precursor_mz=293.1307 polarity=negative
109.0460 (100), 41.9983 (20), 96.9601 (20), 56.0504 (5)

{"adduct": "[M-H]-", "candidate_formulas": "C15H19FN2O3 (0.0 ppm), C16H23O3P (-1.7 ppm), C17H23ClO2 (-2.3 ppm), C9H20FN6O2P (+3.5 ppm), C18H18N2O2 (+3.9 ppm); 13 CHNOPSFCl formulas within 5 ppm", "formula": "C15H19FN2O3", "fragments": "109.0460 C7H6F-; 56.0504 C3H6N-; 41.9983 CNO-", "diagnostic_ions": "41.9983 = cyanate", "smiles": "Cc1cc(C(=O)N2CCCN(CC(=O)O)CC2)ccc1F", "instrument": "Orbitrap ID-X", "collision_energy": "NCE 60"}
